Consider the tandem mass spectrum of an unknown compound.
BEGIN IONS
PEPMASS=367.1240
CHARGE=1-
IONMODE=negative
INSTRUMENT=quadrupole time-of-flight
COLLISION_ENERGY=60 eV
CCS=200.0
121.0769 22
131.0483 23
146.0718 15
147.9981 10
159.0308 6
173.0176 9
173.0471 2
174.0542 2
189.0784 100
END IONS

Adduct [M-H]- -> M = 367.1240 + 1.0073 = 368.1313 Da
Formula: C19H20N4O2S, +1.6 ppm, RDBE 12 (one of 105 candidates at 10 ppm).
What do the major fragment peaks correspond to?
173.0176 C9H5N2S-, loss of C10H14N2O2
146.0718 C8H8N3-, loss of C11H11NO2S
121.0769 C7H9N2-, loss of C12H10N2O2S
Suggested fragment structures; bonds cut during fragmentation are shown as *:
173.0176 *Nc1nc(-c2ccccc2*)cs1
121.0769 *c1cn(C)nc1C1CC1
In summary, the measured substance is CCOc1ccccc1-c1csc(NC(=O)c2cn(C)nc2C2CC2)n1, of composition C19H20N4O2S.
